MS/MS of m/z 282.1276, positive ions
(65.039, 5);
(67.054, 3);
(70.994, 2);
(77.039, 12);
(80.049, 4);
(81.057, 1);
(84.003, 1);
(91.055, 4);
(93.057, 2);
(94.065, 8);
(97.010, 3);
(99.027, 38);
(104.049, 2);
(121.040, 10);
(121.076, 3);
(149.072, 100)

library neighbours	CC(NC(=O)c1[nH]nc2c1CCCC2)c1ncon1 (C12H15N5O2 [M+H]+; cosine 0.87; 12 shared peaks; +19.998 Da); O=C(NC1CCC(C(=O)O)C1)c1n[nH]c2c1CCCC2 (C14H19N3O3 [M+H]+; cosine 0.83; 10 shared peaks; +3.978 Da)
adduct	[M+H]+
neutral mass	281.1198
formula	C13H19N3O2S
rdbe	6
smiles	O=C(NCC1(O)CCSC1)c1[nH]nc2c1CCCC2
instrument	Bruker timsTOF Pro 2
collision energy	60 eV
ccs	165.1
